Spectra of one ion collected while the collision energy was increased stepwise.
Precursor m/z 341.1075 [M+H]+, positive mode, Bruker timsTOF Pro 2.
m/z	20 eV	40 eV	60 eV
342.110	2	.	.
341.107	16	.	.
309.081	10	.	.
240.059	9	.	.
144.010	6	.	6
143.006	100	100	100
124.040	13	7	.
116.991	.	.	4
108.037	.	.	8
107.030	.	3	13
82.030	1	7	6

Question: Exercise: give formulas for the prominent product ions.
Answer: 309.081 C15H15ClFN2O2+; 143.006 C7H5ClF+; 107.030 C7H4F+
Question: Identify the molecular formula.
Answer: C16H18ClFN2O3
Question: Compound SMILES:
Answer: c1(C)onc(C)c1C(=O)N(CCOC)Cc1ccc(F)cc1Cl
Question: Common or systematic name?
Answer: N-[(2-chloro-4-fluorophenyl)methyl]-N-(2-methoxyethyl)-3,5-dimethyl-1,2-oxazole-4-carboxamide
